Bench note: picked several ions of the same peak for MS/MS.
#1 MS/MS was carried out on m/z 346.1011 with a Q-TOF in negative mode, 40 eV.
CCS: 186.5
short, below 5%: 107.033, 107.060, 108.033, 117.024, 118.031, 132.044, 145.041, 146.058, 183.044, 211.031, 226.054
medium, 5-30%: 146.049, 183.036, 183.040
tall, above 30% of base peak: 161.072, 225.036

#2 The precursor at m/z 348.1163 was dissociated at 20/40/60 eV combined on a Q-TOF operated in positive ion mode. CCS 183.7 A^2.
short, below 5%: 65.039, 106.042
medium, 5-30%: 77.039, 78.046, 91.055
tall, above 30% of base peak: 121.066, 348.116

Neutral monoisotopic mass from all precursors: 347.1084 from 346.1011 as [M-H]-, 347.1090 from 348.1163 as [M+H]+.
Formula	C17H15F2N3O3
Fragments	from the [M+H]+ precursor, 77.039 C6H5+
Smiles	O(c1cccc(-c2nnc(NCc3cccc(OC)c3)o2)c1)C(F)F
